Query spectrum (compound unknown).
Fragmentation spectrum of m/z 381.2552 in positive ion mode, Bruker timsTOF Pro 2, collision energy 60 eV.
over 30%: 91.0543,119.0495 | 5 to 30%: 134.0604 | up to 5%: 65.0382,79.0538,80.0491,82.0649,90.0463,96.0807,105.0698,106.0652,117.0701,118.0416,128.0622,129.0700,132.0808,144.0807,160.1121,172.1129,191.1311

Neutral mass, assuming [M+H]+: 381.2552 - 1.0073 = 380.2479 Da.
Mass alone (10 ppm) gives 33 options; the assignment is C24H32N2O2, error +4.1 ppm, RDBE 10.
Assigned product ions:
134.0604 C8H8NO+, loss of C16H25NO
132.0808 C9H10N+, loss of C15H23NO2
119.0495 C8H7O+, loss of C16H26N2O
118.0416 C8H6O+, loss of C16H27N2O
106.0652 C7H8N+, loss of C17H25NO2
91.0543 C7H7+, loss of C17H26N2O2; benzyl/tropylium
65.0382 C5H5+, loss of C19H28N2O2
The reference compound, CC(C)CNC(=O)c1cccc(CN2CCCC(CO)(c3ccccc3)C2)c1, has the formula C24H32N2O2.
Because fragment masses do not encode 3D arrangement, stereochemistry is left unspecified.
